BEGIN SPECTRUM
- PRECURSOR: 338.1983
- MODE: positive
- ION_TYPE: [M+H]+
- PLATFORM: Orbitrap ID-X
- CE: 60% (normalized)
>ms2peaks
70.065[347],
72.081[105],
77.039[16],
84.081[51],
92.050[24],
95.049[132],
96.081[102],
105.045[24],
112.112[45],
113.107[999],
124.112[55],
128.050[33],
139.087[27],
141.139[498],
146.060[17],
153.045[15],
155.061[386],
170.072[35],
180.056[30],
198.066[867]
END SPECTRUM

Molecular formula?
C19H23N5O
Translate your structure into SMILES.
C1(N2CCCC2)CCN(C(=O)Nc2ccc(-c3ccccc3)nn2)C1
